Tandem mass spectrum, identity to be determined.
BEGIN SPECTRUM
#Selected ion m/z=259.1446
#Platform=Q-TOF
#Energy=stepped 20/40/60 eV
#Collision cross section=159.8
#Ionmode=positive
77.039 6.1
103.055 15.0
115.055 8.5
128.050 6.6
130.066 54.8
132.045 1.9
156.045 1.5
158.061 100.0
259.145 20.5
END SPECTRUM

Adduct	[M+H]+
Neutral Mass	258.1368
Fragments	158.061 C10H8NO+, 130.066 C9H8N+, 128.050 C9H6N+
Diagnostic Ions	77.039 = phenyl
Formula	C15H18N2O2
Smiles	Oc1nc2ccccc2cc1CNC1CCCOC1
